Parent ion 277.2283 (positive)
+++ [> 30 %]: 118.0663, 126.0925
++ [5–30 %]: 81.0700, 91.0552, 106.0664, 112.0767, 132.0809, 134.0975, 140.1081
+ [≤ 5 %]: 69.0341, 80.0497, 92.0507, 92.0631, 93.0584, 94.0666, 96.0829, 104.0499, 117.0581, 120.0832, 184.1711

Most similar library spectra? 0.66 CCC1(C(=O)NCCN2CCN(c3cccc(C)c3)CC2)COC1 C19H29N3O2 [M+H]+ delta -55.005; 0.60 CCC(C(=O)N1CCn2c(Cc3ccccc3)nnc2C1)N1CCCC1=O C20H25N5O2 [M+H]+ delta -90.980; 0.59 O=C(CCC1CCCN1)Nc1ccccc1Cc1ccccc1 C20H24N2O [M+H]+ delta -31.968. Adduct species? [M+H]+. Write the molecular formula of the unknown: C17H28N2O. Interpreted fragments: 134.0975 C9H12N+; 126.0925 C7H12NO+; 118.0663 C8H8N+. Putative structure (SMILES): CCCC(C)(CC)C(=O)NCC(C)Nc1ccccc1. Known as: 2-ethyl-2-methyl-N-[2-(phenylamino)propyl]pentanamide. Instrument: Bruker timsTOF Pro 2. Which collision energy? 60 eV. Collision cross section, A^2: 171.0.
